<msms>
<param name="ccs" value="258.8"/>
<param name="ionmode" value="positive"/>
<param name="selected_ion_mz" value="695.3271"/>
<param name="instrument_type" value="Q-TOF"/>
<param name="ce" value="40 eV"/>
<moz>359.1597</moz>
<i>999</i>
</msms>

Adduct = [2M+Na]+
Formula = C18H20N6O
Fragments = 359.1597 C18H20N6NaO+
